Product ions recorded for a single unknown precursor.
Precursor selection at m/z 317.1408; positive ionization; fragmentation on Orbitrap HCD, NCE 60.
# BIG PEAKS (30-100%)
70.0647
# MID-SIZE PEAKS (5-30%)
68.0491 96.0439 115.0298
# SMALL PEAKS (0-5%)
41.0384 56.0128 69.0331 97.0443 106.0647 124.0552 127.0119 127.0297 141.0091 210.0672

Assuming [M+H]+, what neutral mass results? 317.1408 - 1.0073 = 316.1335 Da.
23 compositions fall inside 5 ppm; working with C16H17FN4O2 (-0.1 ppm; RDBE 10).
Which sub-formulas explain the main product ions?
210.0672 C9H9FN3O2+, loss of C7H9N
115.0298 C4H4FN2O+, loss of C12H14N2O
96.0439 C5H6NO+, loss of C11H12FN3O
70.0647 C4H8N+, loss of C12H10FN3O2; pyrrolinium (proline/pyrrolidine immonium)
69.0331 C4H5O+, loss of C12H13FN4O
68.0491 C4H6N+, loss of C12H12FN3O2
41.0384 C3H5+, loss of C13H13FN4O2
Substructures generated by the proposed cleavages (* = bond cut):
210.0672 *C(=O)N1CCC(Oc2ncc(F)cn2)C1
115.0298 *Oc1ncc(F)cn1
96.0439 *C(=O)N1CCC(*)C1
70.0647 *C1CCN(*)C1
The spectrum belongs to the C16H17FN4O2 compound Cc1ccc(NC(=O)N2CCC(Oc3ncc(F)cn3)C2)cc1.
